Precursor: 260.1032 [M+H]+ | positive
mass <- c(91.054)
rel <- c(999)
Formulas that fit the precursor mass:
C13H13N3O3 (+0.9 ppm), C7H19Cl2N5O (-2.9 ppm), C10H14FN3O4 (-3.5 ppm), C8H14ClN7O (+4.2 ppm), C7H14N7O2P (+4.9 ppm); 10 CHNOPSFCl formulas within 5 ppm
Elemental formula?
C13H13N3O3
Peak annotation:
91.054 C7H7+
If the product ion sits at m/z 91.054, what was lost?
C6H7N3O3
Characteristic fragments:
91.054 = benzyl/tropylium
Report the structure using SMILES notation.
CC(=O)c1c(N)n(Cc2ccccc2)c(=O)[nH]c1=O
Instrument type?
Orbitrap ID-X
Which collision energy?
NCE 30
